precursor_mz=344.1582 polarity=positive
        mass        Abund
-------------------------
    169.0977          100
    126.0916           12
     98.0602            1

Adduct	[M+H]+
Neutral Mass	343.1508
Formula	C16H20F3N3O2
Fragments	169.0977 C8H13N2O2+, 126.0916 C7H12NO+
Smiles	O=C(NCCCN1CCCC1=O)NC(c1ccccc1)C(F)(F)F
Instrument	Bruker timsTOF Pro 2
Collision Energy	20 eV
Ccs	178.7
